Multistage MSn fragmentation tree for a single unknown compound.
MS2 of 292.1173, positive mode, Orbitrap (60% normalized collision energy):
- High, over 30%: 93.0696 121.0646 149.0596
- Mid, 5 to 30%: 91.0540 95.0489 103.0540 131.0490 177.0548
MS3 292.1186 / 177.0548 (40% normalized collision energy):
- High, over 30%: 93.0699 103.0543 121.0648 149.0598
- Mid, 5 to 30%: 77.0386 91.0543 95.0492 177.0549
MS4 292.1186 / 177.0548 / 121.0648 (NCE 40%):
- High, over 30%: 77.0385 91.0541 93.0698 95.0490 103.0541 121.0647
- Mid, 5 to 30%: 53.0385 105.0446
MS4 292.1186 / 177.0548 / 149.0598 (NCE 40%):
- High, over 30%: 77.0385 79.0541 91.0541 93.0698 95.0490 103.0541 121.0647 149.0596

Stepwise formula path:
C15H18NO5+, minus C5H9NO2 gives C10H9O3+, minus C2O2 gives C8H9O+
C15H18NO5+, minus C5H9NO2 gives C10H9O3+, minus CO gives C9H9O2+
{"adduct": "[M+H]+", "formula": "C15H17NO5", "smiles": "O=C(NC(C(=O)O)c1ccc2c(c1)CCO2)C1CCCO1"}
